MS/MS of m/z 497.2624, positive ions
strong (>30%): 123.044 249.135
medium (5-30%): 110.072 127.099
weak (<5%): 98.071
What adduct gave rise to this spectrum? [2M+H]+
Predicted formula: C12H16N4O2
Assign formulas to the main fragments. 249.135 C12H17N4O2+, 127.099 C5H11N4+, 123.044 C7H7O2+, 110.072 C5H8N3+, 98.071 C4H8N3+
What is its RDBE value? 7
What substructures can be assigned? amide; furan
Predicted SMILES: Cc1coc(C)c1C(=O)NCc1nnc(C)n1C
MS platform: Bruker timsTOF Pro 2
Energy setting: stepped 20/40/60 eV
CCS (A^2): 214.7
